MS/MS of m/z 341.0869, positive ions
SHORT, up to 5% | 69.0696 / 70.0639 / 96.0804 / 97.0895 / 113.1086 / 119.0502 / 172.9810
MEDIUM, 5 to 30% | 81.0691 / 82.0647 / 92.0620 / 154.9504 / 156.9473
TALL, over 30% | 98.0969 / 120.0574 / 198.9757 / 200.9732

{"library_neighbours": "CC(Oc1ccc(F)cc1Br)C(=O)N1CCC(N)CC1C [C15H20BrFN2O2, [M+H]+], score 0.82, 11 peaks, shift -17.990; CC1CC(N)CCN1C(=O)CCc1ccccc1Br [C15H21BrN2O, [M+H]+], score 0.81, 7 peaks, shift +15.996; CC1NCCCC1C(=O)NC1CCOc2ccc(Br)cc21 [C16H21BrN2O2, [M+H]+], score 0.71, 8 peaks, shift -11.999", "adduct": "[M+H]+", "formula": "C15H21BrN2O2", "precursor_ion": "C15H22BrN2O2+", "fragments": "198.9757 C8H8BrO+; 154.9504 C6H4Br+; 120.0574 C8H8O+; 119.0502 C8H7O+; 98.0969 C6H12N+; 92.0620 C7H8+; 82.0647 C5H8N+; 81.0691 C6H9+", "groups": "amide; primary amine; benzene ring; piperidine; aryl bromide", "smiles": "CC(Oc1cccc(Br)c1)C(=O)N1CCC(N)CC1C", "instrument": "Bruker timsTOF Pro 2", "collision_energy": "40 eV", "ccs": "167.5"}
